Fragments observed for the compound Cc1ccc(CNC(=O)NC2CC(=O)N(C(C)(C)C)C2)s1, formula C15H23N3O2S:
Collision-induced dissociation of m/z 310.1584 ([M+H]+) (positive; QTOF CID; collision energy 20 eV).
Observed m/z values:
<pre>
- 84.0452=8 <C4H6NO+>
- 101.0714=8 <C4H9N2O+>
- 111.0267=100 <C6H7S+>
- 127.0507=15 <C5H7N2O2+>
- 139.0509=5 <C6H7N2O2+>
- 140.1075=10 <C8H14NO+>
- 144.0771=7 <C5H10N3O2+>
- 156.0772=50 <C6H10N3O2+>
- 157.1341=4 <C8H17N2O+>
- 171.0592=8 <C7H11N2OS+>
- 183.1131=8 <C9H15N2O2+>
- 200.1400=6 <C9H18N3O2+>
- 212.1400=4 <C10H18N3O2+>
- 254.0965=10 <C11H16N3O2S+>
- 310.1588=3 <C15H24N3O2S+>
</pre>
Collision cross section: 175.8
